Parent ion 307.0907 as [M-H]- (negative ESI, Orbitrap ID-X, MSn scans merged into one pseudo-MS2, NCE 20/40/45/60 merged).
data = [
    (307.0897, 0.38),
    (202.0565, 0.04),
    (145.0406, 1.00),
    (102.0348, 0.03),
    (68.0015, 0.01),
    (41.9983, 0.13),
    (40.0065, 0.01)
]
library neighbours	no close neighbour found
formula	C18H16N2OS
fragments	202.0565 C11H10N2S-, 41.9983 CNO-
diagnostic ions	41.9983 = cyanate
name	INH1
smiles	Cc1ccc(-c2csc(NC(=O)c3ccccc3)n2)c(C)c1
